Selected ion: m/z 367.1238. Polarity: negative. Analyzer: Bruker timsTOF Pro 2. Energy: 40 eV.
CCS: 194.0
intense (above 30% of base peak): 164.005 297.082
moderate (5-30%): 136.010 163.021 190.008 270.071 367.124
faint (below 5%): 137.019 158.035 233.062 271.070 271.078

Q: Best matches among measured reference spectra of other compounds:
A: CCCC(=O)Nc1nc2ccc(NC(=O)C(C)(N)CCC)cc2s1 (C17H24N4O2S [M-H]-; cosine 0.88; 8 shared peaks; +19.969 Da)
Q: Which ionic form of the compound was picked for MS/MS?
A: [M-H]-
Q: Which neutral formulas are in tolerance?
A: C19H20N4O2S (+1.0 ppm), C8H23ClF2N8O2S (-2.9 ppm), C18H24O6S (+4.7 ppm), C10H23ClF2N4O6 (+9.9 ppm); 104 CHNOPSFCl formulas within 10 ppm
Q: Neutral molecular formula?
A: C19H20N4O2S
Q: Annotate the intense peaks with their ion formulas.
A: 297.082 C15H13N4OS-; 270.071 C14H12N3OS-; 190.008 C8H4N3OS-
Q: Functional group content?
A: amide; benzene ring; pyridine; thiazole
Q: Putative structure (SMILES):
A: CCCC(=O)Nc1nc2ccc(NC(=O)Cc3cnccc3C)cc2s1
Q: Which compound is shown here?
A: N-{6-[2-(4-methylpyridin-3-yl)acetamido]-1,3-benzothiazol-2-yl}butanamide
